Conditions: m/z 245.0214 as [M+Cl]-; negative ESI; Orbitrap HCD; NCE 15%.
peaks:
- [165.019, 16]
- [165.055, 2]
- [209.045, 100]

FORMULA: C10H10O5
SMILES: C1(O)c2c(O)ccc(O)c2C(=O)OC1C
REPORTED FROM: Paraconiothyrium sporulosum
